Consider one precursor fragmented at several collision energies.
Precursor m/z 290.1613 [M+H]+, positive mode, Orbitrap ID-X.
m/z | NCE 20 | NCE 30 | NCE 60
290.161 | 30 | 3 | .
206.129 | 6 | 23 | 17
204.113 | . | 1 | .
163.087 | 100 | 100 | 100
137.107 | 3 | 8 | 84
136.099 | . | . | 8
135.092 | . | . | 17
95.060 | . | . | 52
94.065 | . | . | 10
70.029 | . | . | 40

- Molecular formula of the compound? C14H19N5O2
- SMILES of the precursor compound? N(C(=O)c1c2c(nn1C)CCCC2)C(C)c1nc(C)no1
